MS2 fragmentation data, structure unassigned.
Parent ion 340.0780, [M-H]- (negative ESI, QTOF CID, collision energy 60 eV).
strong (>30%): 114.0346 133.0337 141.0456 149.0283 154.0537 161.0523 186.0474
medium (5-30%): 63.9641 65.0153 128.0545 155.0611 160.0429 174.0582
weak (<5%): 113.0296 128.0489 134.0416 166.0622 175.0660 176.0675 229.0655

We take [M-H]-, so the intact neutral weighs 340.0780 + 1.0073 = 341.0853 Da.
Accurate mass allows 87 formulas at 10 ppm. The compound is C14H16FN3O4S (+2.1 ppm, 8 rings plus double bonds).
Consistent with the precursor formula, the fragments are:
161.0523 C9H6FN2-, loss of C5H9NO4S
154.0537 C4H12NO3S-, loss of C10H3FN2O
141.0456 C9H5N2-, loss of C5H10FNO4S
63.9641 O2S-, loss of C14H15FN3O2
Formula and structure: C14H16FN3O4S; COC(=O)C(C)(C)NS(=O)(=O)c1ccc(-n2cccn2)c(F)c1
